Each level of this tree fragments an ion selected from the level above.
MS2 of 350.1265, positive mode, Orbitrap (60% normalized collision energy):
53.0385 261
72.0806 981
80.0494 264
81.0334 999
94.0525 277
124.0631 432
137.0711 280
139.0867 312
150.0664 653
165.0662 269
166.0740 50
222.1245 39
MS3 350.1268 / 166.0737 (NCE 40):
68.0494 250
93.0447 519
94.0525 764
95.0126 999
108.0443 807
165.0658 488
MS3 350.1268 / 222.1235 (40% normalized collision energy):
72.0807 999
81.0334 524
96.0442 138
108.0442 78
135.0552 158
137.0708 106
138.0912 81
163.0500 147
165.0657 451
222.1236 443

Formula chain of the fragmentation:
C17H21ClN3O3+, minus C6H5ClO gives C11H16N3O2+
Q: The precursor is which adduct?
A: [M+H]+
Q: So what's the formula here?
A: C17H20ClN3O3
Q: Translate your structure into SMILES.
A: Cc1nnc(C23COCC2CN(CCOc2ccc(Cl)cc2)C3)o1
